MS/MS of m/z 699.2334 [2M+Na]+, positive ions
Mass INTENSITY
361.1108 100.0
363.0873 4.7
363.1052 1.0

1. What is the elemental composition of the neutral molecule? C15H19FN4O2S
2. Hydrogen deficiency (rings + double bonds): 8
3. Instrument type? Bruker timsTOF Pro 2
4. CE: 40 eV
5. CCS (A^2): 252.3
